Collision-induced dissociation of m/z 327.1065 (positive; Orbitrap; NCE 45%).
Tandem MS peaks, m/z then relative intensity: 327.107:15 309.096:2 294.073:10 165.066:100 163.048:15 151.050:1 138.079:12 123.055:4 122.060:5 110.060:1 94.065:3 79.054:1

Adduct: [M+H]+
Formula: C14H13F3N4O2
Smiles: COc1cc(CNC(=O)c2cc(C(F)(F)F)nc(C)n2)ccn1
Name: N-[(2-Methoxypyridin-4-yl)methyl]-2-methyl-6-(trifluoromethyl)pyrimidine-4-carboxamide
